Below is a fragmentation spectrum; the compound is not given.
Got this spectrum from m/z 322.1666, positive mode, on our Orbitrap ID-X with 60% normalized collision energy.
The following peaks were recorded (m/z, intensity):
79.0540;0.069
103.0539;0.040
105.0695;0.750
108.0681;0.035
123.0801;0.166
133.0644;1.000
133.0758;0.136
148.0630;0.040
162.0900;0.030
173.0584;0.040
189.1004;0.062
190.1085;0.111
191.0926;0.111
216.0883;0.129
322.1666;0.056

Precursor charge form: [M+H]+. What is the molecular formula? C18H19N5O. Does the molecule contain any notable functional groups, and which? amide, benzene ring, pyrazole, pyrimidine. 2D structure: Cc1ccc(C)c(C(=O)Nc2cnc(-n3nc(C)cc3C)nc2)c1.
